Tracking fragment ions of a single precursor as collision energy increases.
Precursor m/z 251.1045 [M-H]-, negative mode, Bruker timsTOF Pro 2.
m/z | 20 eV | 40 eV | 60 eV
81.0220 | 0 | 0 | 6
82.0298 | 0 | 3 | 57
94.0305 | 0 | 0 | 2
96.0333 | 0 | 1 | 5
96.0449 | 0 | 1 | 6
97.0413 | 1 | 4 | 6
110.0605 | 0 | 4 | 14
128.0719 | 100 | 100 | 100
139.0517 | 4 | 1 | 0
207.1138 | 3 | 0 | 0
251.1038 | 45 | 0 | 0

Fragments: 128.0719 C6H10NO2-; 110.0605 C6H8NO-; 82.0298 C4H4NO-
Formula: C12H16N2O4
Smiles: Cc1cc(CC(=O)NC2CCC(C(=O)O)C2)no1
